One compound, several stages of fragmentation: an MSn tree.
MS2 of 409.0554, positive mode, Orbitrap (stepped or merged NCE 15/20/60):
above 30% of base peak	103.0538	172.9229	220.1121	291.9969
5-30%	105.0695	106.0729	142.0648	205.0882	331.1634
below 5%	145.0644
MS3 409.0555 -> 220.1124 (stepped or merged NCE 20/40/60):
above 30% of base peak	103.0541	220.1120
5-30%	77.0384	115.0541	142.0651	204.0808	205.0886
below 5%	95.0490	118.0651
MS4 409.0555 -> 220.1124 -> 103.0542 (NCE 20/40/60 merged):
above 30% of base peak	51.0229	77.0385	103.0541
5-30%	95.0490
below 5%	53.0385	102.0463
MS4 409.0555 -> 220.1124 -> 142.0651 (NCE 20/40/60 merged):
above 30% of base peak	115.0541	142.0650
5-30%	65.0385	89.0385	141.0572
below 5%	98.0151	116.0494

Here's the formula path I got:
C21H18BrN2O2+ -(C5H4BrNO2)-> C16H14N+ -(C8H7N)-> C8H7+
C21H18BrN2O2+ -(C5H4BrNO2)-> C16H14N+ -(C6H6)-> C10H8N+
{"adduct": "[M+H]+", "formula": "C21H17BrN2O2", "name": "5-bromo-N-[2-(1H-indol-3-yl)-2-phenylethyl]furan-2-carboxamide", "smiles": "c1cccc2[nH]cc(C(CNC(=O)c3ccc(Br)o3)c3ccccc3)c12"}
